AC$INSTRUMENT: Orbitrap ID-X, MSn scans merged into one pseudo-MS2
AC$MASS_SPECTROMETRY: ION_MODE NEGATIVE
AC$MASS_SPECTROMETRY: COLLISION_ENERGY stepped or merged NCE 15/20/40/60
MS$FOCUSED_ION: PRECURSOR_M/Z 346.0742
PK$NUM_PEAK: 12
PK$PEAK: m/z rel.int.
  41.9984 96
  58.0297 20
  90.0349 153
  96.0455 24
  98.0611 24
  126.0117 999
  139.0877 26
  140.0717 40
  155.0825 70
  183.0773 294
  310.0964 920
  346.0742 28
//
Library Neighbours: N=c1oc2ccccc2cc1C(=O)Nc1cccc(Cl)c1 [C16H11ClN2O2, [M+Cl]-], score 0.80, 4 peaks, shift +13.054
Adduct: [M+Cl]-
Neutral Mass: 311.1037
Candidate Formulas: C13H10FN9 (+1.5 ppm), C13H23Cl2NO3 (-2.3 ppm), C14H18ClN3O3 (+3.6 ppm), C12H20ClF2N3S (+4.3 ppm); 19 CHNOPSFCl formulas within 5 ppm
Formula: C14H18ClN3O3
Smiles: NC(=O)C1(O)CCCN(CC(=O)Nc2ccccc2Cl)C1
